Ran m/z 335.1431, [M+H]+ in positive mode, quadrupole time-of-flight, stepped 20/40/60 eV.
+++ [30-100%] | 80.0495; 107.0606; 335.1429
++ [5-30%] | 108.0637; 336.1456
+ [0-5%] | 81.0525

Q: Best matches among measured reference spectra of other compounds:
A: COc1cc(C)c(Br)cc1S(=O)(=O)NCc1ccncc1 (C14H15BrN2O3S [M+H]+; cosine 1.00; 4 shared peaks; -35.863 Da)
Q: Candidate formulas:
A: C17H22N2O3S (+2.1 ppm), C18H15FN6 (+4.8 ppm), C18H23O4P (+7.3 ppm); 63 CHNOPSFCl formulas within 10 ppm
Q: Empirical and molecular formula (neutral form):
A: C17H22N2O3S
Q: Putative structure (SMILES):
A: COc1cc(C)c(S(=O)(=O)NCc2ccncc2)cc1C(C)C
